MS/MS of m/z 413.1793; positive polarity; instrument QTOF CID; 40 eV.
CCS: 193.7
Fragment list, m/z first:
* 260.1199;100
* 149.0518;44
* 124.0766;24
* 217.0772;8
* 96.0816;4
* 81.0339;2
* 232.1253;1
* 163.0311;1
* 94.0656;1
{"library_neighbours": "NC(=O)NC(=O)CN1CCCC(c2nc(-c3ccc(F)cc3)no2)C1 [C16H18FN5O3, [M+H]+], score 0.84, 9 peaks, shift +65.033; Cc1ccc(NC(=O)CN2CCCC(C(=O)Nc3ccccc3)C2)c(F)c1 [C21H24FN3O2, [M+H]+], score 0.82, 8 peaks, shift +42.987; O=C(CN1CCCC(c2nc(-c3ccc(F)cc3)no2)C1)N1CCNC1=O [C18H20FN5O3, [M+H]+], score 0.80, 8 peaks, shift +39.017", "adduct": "[M+H]+", "formula": "C22H22F2N4O2", "groups": "amide; tertiary amine; benzene ring; piperidine; aryl fluoride", "smiles": "O=C(CCN1CCCC(c2nc(-c3ccc(F)cc3)no2)C1)Nc1cccc(F)c1"}
